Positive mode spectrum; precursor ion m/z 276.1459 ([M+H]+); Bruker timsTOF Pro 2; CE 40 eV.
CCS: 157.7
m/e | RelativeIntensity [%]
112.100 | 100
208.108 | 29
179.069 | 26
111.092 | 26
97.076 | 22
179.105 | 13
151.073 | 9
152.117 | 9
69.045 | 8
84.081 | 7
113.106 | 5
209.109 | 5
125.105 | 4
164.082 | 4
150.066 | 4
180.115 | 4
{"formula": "C13H17N5O2", "smiles": "CCN1CCN(C(=O)c2ccon2)CC1c1ncc[nH]1"}
